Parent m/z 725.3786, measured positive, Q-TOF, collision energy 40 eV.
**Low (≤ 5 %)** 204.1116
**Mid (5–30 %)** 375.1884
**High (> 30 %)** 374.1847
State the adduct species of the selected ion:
[2M+Na]+
What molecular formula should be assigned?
C21H25N3O2
Peak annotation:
374.1847 C21H25N3NaO2+
Which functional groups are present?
amide; benzene ring
Give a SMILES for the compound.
CC(C)C(NC(=O)C1CC12CCc1ccccc12)c1nc(C2CC2)no1
